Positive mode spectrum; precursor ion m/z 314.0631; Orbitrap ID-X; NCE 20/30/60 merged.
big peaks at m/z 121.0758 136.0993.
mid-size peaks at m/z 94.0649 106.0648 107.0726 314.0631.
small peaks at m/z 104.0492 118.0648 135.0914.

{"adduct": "[M+H]+", "neutral_mass": "313.0555", "precursor_ion": "C12H16N3O3S2+", "fragments": "136.0993 C8H12N2+, 121.0758 C7H9N2+, 107.0726 C7H9N+, 106.0648 C7H8N+, 94.0649 C6H8N+", "formula": "C12H15N3O3S2", "rdbe": "7", "groups": "methoxy; aniline nitrogen; sulfonamide; benzene ring", "smiles": "COc1cc(S(=O)(=O)Nc2ccccc2N(C)C)sn1"}
